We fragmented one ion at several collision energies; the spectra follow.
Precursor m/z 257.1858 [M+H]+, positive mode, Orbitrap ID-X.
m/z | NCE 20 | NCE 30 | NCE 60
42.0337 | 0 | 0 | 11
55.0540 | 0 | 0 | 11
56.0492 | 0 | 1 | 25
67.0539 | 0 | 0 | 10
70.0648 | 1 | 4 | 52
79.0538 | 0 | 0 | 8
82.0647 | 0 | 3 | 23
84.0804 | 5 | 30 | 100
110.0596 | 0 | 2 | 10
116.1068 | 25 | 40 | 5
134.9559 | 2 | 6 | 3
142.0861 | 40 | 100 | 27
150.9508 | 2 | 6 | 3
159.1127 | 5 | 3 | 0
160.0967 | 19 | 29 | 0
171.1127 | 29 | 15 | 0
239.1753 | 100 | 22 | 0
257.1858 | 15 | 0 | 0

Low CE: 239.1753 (C13H23N2O2+) most intense. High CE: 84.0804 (C5H10N+) most intense.
{"formula": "C13H24N2O3", "smiles": "COC1CCCN(C(=O)NCCC2(O)CCC2)C1"}
